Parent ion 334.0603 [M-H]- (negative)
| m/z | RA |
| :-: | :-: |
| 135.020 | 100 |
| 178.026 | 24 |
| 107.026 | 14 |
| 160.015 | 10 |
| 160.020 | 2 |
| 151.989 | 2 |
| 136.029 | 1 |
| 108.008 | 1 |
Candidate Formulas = C15H14ClN3O4 (+0.9 ppm), C10H19F2NO5S2 (+0.9 ppm), C7H19Cl2N7O2S (-6.6 ppm), C12H18ClN3O4S (-9.2 ppm); 86 CHNOPSFCl formulas within 10 ppm
Formula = C15H14ClN3O4
Fragments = 178.026 C7H4N3O3-; 160.015 C7H2N3O2-; 135.020 C6H3N2O2-; 107.026 C5H3N2O-
Smiles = COc1cc(Cl)cc(C(=O)Nc2cnc(OC)c(C(N)=O)c2)c1
Instrument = Bruker timsTOF Pro 2
Collision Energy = 60 eV
Ccs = 182.1
